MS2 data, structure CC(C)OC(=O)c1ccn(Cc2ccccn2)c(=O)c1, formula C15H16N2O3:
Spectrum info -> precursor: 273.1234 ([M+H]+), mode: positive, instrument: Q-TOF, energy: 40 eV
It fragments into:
Large (over 30%) | 92.051
Medium (5 to 30%) | 185.072 / 213.067 / 231.078
Small (up to 5%) | 157.077
CCS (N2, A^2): 166.4
